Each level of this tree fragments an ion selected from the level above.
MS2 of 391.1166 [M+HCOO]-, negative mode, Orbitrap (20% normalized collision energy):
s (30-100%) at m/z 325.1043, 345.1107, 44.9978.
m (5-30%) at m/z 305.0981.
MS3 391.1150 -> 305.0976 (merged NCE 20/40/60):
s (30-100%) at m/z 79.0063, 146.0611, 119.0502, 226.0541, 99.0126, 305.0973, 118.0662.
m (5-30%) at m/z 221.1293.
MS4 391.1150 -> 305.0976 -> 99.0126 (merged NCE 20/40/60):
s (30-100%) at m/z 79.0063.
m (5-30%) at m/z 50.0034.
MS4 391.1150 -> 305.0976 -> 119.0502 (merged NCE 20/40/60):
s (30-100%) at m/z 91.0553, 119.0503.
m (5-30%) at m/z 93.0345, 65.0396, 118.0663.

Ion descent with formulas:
C13H22F3N2O6S- -(CH4F2O2)-> C12H18FN2O4S-
Which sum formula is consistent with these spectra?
C12H21F3N2O4S
2D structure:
COC1(CNC(=O)CCC(F)(F)F)CCN(S(C)(=O)=O)CC1
